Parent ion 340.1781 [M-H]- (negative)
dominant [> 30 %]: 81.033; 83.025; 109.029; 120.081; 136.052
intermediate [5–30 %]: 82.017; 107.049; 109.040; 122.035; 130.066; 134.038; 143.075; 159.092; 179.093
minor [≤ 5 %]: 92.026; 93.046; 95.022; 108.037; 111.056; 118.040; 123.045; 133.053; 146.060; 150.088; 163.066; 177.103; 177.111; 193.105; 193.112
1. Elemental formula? C18H23N5O2
2. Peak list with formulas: 159.092 C10H11N2-, 136.052 C6H6N3O-, 130.066 C9H8N-, 122.035 C5H4N3O-, 120.081 C8H10N-, 109.040 C5H5N2O-, 83.025 C3H3N2O-, 81.033 C5H5O-
3. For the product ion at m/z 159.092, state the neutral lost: C8H11N3O2
4. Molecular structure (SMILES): Cc1cccc(C)c1NC(=O)CN1CCN(c2ncc[nH]c2=O)CC1
5. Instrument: Bruker timsTOF Pro 2
6. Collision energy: 60 eV
7. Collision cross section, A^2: 192.2
